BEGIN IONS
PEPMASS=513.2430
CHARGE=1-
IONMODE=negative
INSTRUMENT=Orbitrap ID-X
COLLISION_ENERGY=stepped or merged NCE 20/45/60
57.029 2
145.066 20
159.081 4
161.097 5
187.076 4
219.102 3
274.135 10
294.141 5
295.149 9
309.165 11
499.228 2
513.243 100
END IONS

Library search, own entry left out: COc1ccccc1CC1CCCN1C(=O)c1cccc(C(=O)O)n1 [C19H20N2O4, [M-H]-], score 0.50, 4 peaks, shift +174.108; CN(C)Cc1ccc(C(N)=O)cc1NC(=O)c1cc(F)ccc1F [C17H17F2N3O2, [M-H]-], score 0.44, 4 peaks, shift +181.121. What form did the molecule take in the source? [M-H]-. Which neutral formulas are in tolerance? C27H44FO2PS2 (-0.3 ppm), C20H33F2N10O2P (+1.8 ppm), C26H35ClF4N4 (+3.2 ppm), C33H35FO4 (-3.2 ppm), C19H43N6O4PS2 (-4.3 ppm); 125 CHNOPSFCl formulas within 5 ppm. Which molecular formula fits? C33H35FO4. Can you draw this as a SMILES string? C1CC=C(c2cc(COc3cccc(C(CC(=O)O)C4CC4)c3)ccc2-c2cc(OC)ccc2F)C1(C)C.
